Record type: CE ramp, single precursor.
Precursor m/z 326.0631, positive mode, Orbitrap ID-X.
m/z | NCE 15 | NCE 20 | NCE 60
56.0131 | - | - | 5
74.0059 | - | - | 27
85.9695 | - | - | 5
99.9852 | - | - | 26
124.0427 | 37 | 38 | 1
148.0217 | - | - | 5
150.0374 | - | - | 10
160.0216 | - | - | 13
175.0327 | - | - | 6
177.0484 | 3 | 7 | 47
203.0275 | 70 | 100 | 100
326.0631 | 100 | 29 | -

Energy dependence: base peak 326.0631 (C13H16N3O3S2+) at low CE -> 203.0275 (C10H7N2OS+) at high CE.
PRECURSOR_TYPE:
[M+H]+
Major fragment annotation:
203.0275 C10H7N2OS+, 177.0484 C9H9N2S+, 160.0216 C9H6NS+, 124.0427 C3H10NO2S+, 74.0059 C2H4NS+
From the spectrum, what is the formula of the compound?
C13H15N3O3S2
Structure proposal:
c1cccc(-c2cc(NC(=O)NCCS(C)(=O)=O)sn2)c1
Name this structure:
3-(2-methanesulfonylethyl)-1-(3-phenyl-1,2-thiazol-5-yl)urea
